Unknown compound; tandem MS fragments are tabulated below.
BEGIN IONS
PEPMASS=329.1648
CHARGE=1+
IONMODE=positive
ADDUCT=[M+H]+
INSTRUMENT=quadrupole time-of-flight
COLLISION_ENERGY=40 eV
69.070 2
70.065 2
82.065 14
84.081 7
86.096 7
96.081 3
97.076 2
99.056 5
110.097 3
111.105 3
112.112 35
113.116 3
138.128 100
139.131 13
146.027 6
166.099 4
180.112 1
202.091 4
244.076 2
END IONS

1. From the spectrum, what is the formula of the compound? C14H24N4O3S
2. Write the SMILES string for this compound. CCc1noc(CNC2CS(=O)(=O)CC2N2CCCCC2)n1
3. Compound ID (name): 3-{[(3-ethyl-1,2,4-oxadiazol-5-yl)methyl]amino}-4-(piperidin-1-yl)-1lambda6-thiolane-1,1-dione
